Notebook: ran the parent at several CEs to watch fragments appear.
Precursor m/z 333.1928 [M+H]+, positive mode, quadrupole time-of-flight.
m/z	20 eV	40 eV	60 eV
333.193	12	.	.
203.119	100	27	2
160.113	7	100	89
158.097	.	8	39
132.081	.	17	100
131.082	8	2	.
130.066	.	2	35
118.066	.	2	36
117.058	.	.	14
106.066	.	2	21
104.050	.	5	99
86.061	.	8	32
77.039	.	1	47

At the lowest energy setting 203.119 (C12H15N2O+) is the base peak; at the highest, 132.081 (C9H10N+) is.
FORMULA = C17H24N4O3
SMILES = NC(=O)C1CN(C(=O)NC2CCCN(c3ccccc3)C2)CCO1
